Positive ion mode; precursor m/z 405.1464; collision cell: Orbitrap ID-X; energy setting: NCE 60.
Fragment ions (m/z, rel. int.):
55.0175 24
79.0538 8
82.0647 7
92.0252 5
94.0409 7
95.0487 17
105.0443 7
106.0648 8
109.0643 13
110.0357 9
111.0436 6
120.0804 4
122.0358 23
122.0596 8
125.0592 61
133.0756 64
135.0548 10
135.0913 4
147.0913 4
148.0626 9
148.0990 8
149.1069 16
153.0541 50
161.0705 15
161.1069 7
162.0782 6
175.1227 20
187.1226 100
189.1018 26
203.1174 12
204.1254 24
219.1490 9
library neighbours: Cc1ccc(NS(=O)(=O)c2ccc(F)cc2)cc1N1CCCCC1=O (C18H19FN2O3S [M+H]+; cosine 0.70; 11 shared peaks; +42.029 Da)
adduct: [M+H]+
candidate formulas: C17H22F2N2O7 (-1.0 ppm), C20H24N2O5S (-3.6 ppm), C26H22F2S (-4.7 ppm); 82 CHNOPSFCl formulas within 5 ppm
formula: C20H24N2O5S
precursor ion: C20H25N2O5S+
groups: lactam; methoxy; aniline nitrogen; sulfonamide; benzene ring
smiles: O(C)c1cc(OC)ccc1S(=O)(=O)Nc1ccc(C)c(N2CCCCC2=O)c1
